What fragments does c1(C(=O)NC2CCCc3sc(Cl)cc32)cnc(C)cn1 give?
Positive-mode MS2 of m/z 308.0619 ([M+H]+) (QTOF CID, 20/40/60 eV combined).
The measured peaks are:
# MAJOR
308.063 186.015 138.067 95.061
# MODERATE
171.004 135.027
# MINOR
136.035 93.045
Ion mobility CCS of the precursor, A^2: 181.8
